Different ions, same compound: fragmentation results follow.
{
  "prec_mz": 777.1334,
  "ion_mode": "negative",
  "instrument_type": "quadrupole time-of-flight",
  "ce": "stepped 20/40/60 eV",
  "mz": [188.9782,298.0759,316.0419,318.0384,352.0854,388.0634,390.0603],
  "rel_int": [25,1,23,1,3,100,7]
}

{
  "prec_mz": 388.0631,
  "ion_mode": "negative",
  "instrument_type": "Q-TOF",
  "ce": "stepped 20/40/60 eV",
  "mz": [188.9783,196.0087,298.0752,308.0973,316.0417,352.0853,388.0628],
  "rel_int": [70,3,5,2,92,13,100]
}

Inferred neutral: 389.0703 from 777.1334 as [2M-H]-; 389.0704 from 388.0631 as [M-H]-
formula	C16H20ClNO6S
fragments	from the [M-H]- precursor, 352.0853 C16H18NO6S-; 316.0417 C13H15ClNO4S-; 298.0752 C13H16NO5S-; 188.9783 C7H6ClO2S-
name	3-[1-(2-chloro-5-methanesulfonylphenyl)-N-(oxan-4-yl)formamido]propanoic acid
smiles	CS(=O)(=O)c1ccc(Cl)c(C(=O)N(CCC(=O)O)C2CCOCC2)c1
